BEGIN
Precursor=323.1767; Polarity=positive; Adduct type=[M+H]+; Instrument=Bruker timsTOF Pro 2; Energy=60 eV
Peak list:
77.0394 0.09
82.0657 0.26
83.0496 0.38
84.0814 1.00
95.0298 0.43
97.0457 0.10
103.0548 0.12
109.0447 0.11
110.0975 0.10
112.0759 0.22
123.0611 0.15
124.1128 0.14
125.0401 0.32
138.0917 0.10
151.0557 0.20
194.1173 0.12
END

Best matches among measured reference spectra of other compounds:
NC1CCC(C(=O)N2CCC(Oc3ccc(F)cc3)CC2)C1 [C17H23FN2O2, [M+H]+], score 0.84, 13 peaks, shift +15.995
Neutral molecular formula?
C17H23FN2O3
Assigned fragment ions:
151.0557 C9H8FO+; 125.0401 C7H6FO+; 123.0611 C8H8F+; 112.0759 C6H10NO+; 95.0298 C6H4F+; 84.0814 C5H10N+; 83.0496 C5H7O+; 82.0657 C5H8N+
Any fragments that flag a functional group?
109.0447 = fluorobenzyl, 84.0814 = tetrahydropyridinium (piperidine type)
Translate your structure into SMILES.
c1cc(F)ccc1OC1CCN(C(=O)C2CCC(CN)O2)CC1
